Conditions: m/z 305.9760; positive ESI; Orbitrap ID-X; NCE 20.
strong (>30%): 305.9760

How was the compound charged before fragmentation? [M+H]+
What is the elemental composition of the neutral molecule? C13H8BrNO3
Determine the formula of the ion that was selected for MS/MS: C13H9BrNO3+
Double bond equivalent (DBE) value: 10
